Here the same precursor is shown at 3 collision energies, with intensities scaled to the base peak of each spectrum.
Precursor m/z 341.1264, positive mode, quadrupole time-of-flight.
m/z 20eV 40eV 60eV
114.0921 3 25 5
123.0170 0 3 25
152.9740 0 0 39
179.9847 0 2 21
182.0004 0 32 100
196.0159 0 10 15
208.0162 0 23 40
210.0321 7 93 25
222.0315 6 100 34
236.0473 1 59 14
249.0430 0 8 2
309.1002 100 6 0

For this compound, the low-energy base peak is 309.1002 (C11H16F3N4OS+) and the high-energy base peak is 182.0004 (C4H3F3N3S+).
adduct	[M+H]+
fragments	309.1002 C11H16F3N4OS+; 236.0473 C8H9F3N3S+; 222.0315 C7H7F3N3S+; 210.0321 C8H8N3O2S+; 208.0162 C6H5F3N3S+; 196.0159 C5H5F3N3S+; 182.0004 C4H3F3N3S+; 179.9847 C4HF3N3S+
formula	C12H19F3N4O2S
smiles	C1CN(CC(OC)OC)CCCN1c1nnc(C(F)(F)F)s1
